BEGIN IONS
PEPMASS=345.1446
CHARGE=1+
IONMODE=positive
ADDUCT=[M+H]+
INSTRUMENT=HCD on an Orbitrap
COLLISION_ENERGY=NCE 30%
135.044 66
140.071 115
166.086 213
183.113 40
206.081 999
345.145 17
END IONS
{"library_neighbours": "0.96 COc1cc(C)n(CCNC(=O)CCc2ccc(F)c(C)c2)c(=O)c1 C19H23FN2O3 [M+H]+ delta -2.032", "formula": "C18H20N2O5", "smiles": "COc1cc(C)n(CCNC(=O)Cc2ccc3c(c2)OCO3)c(=O)c1", "name": "2-(benzo[d][1,3]dioxol-5-yl)-N-(2-(4-methoxy-6-methyl-2-oxopyridin-1(2H)-yl)ethyl)acetamide"}
